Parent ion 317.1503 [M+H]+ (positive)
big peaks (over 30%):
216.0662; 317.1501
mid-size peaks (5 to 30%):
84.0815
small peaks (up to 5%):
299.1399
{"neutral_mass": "316.1423", "candidate_formulas": "C9H22ClFN6O3 (+1.4 ppm), C17H20N2O4 (+2.3 ppm), C14H24N2O4S (-8.4 ppm), C12H18F2N6O2 (-9.2 ppm); 47 CHNOPSFCl formulas within 10 ppm", "formula": "C17H20N2O4", "precursor_ion": "C17H21N2O4+", "smiles": "O=C1CC(Cc2ccc(C(=O)N3CCCC3CO)cc2)C(=O)N1", "instrument": "Bruker timsTOF Pro 2", "collision_energy": "20 eV", "ccs": "179.1"}
